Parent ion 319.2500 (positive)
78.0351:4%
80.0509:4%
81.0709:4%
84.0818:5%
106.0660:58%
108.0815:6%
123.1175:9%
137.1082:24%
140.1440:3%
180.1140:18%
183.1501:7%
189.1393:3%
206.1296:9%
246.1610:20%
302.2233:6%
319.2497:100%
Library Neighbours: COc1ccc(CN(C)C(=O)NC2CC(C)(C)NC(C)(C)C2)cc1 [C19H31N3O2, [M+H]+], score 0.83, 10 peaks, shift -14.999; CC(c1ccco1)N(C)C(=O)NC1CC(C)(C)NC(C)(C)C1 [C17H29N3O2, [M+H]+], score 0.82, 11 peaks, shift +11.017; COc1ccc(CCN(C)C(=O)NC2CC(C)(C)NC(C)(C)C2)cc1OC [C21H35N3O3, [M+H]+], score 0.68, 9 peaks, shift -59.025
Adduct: [M+H]+
Neutral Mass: 318.2420
Formula: C18H30N4O
Fragments: 246.1610 C14H20N3O+; 137.1082 C8H13N2+; 106.0660 C7H8N+
Diagnostic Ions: 84.0818 = tetrahydropyridinium (piperidine type)
Smiles: CC1(C)CC(NC(=O)N(C)C(C)c2cccnc2)CC(C)(C)N1
Instrument: Bruker timsTOF Pro 2
Collision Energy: stepped 20/40/60 eV
Ccs: 178.0
